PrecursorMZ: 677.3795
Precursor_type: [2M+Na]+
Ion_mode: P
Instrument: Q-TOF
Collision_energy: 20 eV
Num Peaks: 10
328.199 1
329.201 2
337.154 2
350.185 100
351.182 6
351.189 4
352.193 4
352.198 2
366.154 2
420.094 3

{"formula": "C19H25N3O2", "precursor_ion": "C38H50N6NaO4+"}
